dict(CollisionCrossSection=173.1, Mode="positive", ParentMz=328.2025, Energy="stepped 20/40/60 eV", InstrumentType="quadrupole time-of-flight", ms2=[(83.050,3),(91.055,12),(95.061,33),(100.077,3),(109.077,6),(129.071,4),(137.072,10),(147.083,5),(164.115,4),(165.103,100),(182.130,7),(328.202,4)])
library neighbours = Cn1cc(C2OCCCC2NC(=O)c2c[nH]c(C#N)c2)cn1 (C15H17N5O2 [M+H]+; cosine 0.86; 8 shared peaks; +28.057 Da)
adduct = [M+H]+
formula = C19H25N3O2
precursor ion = C19H26N3O2+
diagnostic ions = 91.055 = benzyl/tropylium
rdbe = 9
smiles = Cn1cc(C2OCCCC2NC(=O)CCCc2ccccc2)cn1
